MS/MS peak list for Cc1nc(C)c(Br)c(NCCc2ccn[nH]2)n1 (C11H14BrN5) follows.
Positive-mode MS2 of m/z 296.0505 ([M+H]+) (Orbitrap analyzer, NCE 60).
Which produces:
42.0340	10
68.0495	26
69.0447	10
95.0604	100
108.0683	20
123.0792	7
131.9444	11
136.0870	7
160.9710	16
184.9711	7
201.9976	57
213.9978	17
